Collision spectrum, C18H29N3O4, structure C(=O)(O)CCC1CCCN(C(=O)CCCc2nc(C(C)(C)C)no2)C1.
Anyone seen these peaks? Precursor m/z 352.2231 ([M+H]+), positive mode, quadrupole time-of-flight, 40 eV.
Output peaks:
strong (>30%): 226.145 140.108 158.119 96.082
medium (5-30%): 139.051
weak (<5%): 195.114 254.140 111.057 95.087 138.092 123.081
CCS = 188.4
